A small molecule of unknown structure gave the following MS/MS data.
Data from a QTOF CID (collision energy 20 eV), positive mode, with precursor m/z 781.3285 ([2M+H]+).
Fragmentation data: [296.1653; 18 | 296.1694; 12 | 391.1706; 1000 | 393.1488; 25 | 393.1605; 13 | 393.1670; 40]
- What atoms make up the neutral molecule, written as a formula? C20H26N2O4S
- Structure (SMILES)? CS(=O)(=O)NC1(CNC(=O)c2cc3ccccc3cc2OC)CCCCC1
